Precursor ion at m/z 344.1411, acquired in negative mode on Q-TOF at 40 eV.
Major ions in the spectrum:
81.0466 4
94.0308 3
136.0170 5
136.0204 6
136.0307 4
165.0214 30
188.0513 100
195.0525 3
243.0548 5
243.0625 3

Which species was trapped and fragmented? [M-H]-
Computed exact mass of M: 345.1489
Which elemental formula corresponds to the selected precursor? C18H19FN3O3-
So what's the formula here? C18H20FN3O3
From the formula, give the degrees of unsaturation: 10
Substructures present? alcohol; urea; benzene ring; pyridine; pyrrolidine; aryl fluoride
Q: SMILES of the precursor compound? O=C(NCc1ccc(Oc2cccnc2)c(F)c1)N1CCCC1CO
